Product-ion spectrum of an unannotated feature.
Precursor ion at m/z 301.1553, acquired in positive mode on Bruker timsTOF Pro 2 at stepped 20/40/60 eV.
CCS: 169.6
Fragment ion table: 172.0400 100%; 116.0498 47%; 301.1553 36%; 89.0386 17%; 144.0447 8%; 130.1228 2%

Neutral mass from [M+H]+: 301.1553 - 1.0073 = 300.1480 Da.
Candidates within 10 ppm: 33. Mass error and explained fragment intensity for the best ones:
C10H20N8OS -0.2 ppm, 95%
C8H22FN6O3P +1.7 ppm, 63%
C17H20N2O3 +2.1 ppm, 100%
C12H21ClN6O +5.0 ppm, 69%
Taking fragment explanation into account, C17H20N2O3 ranks highest (+2.1 ppm; RDBE 9).
Assign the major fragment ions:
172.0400 C10H6NO2+, loss of C7H15NO
144.0447 C9H6NO+, loss of C8H15NO2
116.0498 C8H6N+, loss of C9H15NO3
Assign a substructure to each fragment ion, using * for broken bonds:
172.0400 *C(=O)c1cccc2ccc(O)nc12
144.0447 *c1cccc2ccc(O)nc12
Conclusion: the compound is c12cccc(C(=O)N3CCC(C)(COC)C3)c1nc(O)cc2, formula C17H20N2O3.
